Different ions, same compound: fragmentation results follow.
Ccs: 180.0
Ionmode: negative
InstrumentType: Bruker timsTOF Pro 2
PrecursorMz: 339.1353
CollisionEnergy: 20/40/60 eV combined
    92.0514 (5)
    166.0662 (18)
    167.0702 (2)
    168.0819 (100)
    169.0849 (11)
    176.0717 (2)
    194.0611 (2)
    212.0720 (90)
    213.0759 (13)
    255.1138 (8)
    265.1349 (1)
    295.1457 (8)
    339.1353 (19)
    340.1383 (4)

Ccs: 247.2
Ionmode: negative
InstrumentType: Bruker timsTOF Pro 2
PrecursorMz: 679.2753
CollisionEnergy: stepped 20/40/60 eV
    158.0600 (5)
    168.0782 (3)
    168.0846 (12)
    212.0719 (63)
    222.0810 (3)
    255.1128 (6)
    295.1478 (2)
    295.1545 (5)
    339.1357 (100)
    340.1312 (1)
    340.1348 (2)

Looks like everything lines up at 340.1426 from 339.1353 as [M-H]-, 340.1413 from 679.2753 as [2M-H]- neutral.
1. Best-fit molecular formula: C19H20N2O4
2. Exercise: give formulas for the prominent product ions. from the [M-H]- precursor, 295.1457 C18H19N2O2-, 255.1138 C15H15N2O2-, 212.0720 C13H10NO2-, 168.0819 C12H10N-, 166.0662 C12H8N-
3. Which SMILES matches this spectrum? O=C(O)CC1CN(C(=O)c2ccccc2Nc2ccccc2)CCO1
